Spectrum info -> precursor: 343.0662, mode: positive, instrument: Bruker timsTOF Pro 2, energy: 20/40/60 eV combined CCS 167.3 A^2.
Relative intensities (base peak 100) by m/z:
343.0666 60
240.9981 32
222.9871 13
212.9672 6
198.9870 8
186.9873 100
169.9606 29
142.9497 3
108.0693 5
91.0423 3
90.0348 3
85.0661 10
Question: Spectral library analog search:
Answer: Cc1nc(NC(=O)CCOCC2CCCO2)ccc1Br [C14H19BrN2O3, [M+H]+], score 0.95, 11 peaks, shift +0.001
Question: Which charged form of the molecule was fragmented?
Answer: [M+H]+
Question: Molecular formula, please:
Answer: C14H19BrN2O3
Question: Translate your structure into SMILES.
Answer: n1cc(Br)c(C)cc1NC(=O)CCOCC1CCCO1
